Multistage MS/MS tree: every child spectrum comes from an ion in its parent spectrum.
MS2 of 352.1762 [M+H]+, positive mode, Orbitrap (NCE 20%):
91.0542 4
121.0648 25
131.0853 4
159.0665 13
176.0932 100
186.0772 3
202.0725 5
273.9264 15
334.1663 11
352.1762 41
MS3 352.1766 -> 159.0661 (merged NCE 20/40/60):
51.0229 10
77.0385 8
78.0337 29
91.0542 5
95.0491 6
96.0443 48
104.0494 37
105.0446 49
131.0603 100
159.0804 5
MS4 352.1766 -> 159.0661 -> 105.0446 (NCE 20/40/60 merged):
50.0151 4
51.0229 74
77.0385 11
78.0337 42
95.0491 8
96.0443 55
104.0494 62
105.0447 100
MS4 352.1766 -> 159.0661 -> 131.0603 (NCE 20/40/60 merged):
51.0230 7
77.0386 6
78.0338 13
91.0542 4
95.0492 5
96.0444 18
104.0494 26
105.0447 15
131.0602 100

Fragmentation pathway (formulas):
C19H22N5O2+ -(C11H15NO2)-> C8H7N4+ -(C2H2N2)-> C6H5N2+
C19H22N5O2+ -(C11H15NO2)-> C8H7N4+ -(N2)-> C8H7N2+
formula	C19H21N5O2
smiles	n1[nH]c(CNC(=O)C(C)(O)CCc2ccccc2)nc1-c1ccccn1
